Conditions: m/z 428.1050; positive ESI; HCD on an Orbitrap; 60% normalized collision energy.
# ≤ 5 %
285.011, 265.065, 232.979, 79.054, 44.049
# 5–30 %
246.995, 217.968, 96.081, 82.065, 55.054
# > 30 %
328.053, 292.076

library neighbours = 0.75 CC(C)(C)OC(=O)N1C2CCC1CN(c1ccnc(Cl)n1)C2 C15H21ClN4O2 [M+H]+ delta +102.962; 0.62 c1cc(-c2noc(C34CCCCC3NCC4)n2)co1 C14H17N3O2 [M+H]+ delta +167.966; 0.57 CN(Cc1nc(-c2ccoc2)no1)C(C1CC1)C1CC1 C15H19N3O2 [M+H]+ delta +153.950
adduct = [M+H]+
formula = C18H20Cl2FN5O2
fragments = 328.053 C13H13Cl2FN5+, 292.076 C13H12ClFN5+, 246.995 C8H6Cl2FN4+
neutral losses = C5H8O2 (a Boc group, as isobutene + CO2) to 328.053
name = TERT-BUTYL 3-(2,7-DICHLORO-8-FLUOROPYRIDO[4,3-D]PYRIMIDIN-4-YL)-3,8-DIAZABICYCLO[3.2.1]OCTANE-8-CARBOXYLATE
smiles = CC(C)(C)OC(=O)N1C2CCC1CN(c1nc(Cl)nc3c(F)c(Cl)ncc13)C2
